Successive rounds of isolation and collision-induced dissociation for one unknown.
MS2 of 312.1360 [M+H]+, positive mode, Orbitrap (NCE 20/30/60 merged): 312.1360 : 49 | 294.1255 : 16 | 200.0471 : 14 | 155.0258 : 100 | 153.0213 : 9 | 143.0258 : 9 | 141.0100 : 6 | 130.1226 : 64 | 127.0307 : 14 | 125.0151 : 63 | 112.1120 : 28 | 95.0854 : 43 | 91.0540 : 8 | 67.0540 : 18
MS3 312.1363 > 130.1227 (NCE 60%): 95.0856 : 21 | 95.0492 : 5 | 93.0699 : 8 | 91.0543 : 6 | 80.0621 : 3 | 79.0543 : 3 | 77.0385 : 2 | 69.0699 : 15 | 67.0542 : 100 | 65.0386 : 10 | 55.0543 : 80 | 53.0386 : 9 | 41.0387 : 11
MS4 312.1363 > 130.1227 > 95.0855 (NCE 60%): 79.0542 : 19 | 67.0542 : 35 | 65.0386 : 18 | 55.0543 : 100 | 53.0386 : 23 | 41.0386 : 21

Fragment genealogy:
C16H23ClNO3+ -(C9H7ClO2)-> C7H16NO+ -(H5NO)-> C7H11+
{"formula": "C16H22ClNO3", "smiles": "COc1ccc(Cl)cc1CC(=O)NC1CCCCC1CO"}
